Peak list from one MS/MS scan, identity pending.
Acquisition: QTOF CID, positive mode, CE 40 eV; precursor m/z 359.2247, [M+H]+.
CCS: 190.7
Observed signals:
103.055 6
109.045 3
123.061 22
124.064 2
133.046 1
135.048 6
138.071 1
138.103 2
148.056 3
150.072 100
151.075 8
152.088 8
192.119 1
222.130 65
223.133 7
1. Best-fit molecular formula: C20H27FN4O
2. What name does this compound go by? 2-(3-fluorophenyl)-5,5-dimethyl-4-({5H,6H,7H,8H,9H-[1,2,4]triazolo[4,3-a]azepin-3-yl}methyl)morpholine
3. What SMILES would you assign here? CC1(C)COC(c2cccc(F)c2)CN1Cc1nnc2n1CCCCC2
